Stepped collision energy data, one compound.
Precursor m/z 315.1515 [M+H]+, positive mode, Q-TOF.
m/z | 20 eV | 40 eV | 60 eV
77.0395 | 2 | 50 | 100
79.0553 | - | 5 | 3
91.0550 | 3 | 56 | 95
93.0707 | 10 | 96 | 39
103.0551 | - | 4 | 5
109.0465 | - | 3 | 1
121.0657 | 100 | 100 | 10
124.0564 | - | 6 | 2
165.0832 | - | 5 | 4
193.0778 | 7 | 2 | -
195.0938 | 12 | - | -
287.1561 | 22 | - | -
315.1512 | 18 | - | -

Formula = C18H19FN2O2
Smiles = O=C1NCCN(Cc2ccc(CO)cc2)C1c1ccccc1F
Name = 3-(2-fluorophenyl)-4-{[4-(hydroxymethyl)phenyl]methyl}piperazin-2-one
